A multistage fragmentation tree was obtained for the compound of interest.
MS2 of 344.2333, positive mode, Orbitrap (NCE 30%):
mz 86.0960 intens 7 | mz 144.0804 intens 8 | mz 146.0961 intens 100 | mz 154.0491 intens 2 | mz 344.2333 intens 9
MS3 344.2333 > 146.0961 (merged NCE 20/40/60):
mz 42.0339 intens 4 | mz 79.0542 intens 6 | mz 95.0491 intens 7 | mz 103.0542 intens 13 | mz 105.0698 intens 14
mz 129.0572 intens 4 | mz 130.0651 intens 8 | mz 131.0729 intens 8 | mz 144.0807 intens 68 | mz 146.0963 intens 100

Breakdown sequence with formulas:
C20H30N3O2+ -(C10H18N2O2)-> C10H12N+
Precursor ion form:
[M+H]+
Based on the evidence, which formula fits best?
C20H29N3O2
Assigned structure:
CC(C)C(=O)N1CCC(C(=O)NC2CN(C)Cc3ccccc32)CC1
